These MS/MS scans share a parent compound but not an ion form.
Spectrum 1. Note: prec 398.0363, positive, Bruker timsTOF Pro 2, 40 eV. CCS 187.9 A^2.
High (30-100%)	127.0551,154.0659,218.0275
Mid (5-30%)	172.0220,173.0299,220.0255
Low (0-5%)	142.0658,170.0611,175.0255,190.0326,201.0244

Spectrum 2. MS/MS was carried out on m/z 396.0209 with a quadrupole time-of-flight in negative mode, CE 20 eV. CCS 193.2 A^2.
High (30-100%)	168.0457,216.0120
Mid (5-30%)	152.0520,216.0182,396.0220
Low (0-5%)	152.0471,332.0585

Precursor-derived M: 397.0290 from 398.0363 as [M+H]+, 397.0282 from 396.0209 as [M-H]-.
Q: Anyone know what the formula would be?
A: C19H12ClN3O3S
Q: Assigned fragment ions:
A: from the [M-H]- precursor, 332.0585 C19H11ClN3O-, 216.0120 C11H6NO2S-, 152.0520 C11H6N-
Q: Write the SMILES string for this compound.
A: O=S1(=O)c2cccc3cccc(c23)N1Cc1nc(-c2ccc(Cl)cc2)no1
